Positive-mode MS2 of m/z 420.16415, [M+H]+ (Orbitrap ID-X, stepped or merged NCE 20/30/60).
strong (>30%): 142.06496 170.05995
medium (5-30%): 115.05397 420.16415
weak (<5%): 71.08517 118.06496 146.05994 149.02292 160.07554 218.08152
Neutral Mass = 419.1569
Precursor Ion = C20H21F3N5O2+
Fragments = 170.05995 C11H8NO+, 142.06496 C10H8N+
Formula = C20H20F3N5O2
Rdbe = 12
Groups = amide, benzene ring, piperidine, trifluoromethyl
Smiles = Cn1c(C(F)(F)F)nn(C2CCN(C(=O)c3ccc(-n4cccc4)cc3)CC2)c1=O
